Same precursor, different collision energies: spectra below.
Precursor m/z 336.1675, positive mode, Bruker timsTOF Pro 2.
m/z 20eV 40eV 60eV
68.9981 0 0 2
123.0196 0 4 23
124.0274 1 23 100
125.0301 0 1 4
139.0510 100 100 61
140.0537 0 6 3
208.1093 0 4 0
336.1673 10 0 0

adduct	[M+H]+
fragments	139.0510 C6H7N2O2+; 123.0196 C5H3N2O2+
formula	C15H21N5O4
name	N-[(3S,4S)-4-[(1-ethyl-1H-pyrazol-4-yl)oxy]oxolan-3-yl]-5-methoxy-1-methyl-1H-pyrazole-4-carboxamide
smiles	O1CC(NC(=O)c2cnn(C)c2OC)C(Oc2cnn(CC)c2)C1
